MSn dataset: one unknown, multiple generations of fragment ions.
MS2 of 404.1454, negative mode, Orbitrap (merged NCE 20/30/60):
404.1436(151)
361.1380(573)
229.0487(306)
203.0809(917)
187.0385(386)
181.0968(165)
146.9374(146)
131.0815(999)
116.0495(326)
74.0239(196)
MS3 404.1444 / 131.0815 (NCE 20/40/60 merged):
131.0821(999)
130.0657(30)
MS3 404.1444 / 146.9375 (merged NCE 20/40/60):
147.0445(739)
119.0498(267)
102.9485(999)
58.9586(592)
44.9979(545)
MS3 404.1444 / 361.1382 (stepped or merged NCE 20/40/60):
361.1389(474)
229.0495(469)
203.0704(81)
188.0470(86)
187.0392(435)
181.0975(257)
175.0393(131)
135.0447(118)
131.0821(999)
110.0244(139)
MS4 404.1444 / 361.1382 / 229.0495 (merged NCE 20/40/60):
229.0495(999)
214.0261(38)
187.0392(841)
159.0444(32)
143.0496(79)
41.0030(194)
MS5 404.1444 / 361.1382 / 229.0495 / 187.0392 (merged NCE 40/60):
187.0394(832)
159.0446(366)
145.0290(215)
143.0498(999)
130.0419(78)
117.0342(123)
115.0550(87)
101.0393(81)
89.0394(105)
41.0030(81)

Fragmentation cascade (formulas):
C19H22N3O7-, minus CHNO gives C18H21N2O6-, minus C5H12N2O2 gives C13H9O4-, minus C2H2O gives C11H7O3-
1. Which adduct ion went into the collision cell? [M-H]-
2. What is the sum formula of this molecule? C19H23N3O7
3. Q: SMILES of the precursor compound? Cc1c(CCC(=O)NC(CCCNC(N)=O)C(=O)O)c(=O)oc2cc(O)ccc12
4. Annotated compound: EiM07-28460
